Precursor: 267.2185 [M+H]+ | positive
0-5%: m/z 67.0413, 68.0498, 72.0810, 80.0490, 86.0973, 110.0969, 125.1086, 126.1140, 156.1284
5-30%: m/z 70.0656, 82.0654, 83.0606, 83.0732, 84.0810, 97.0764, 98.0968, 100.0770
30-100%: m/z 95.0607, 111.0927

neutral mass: 266.2107
formula: C14H26N4O
fragments: 111.0927 C6H11N2+, 95.0607 C5H7N2+, 83.0606 C4H7N2+, 82.0654 C5H8N+, 70.0656 C4H8N+
groups: alcohol, tertiary amine, piperazine, imidazole
smiles: C(C)(O)CN1CCN(Cc2nccn2C)CC1CC
instrument: Bruker timsTOF Pro 2
collision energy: 60 eV
ccs: 158.9
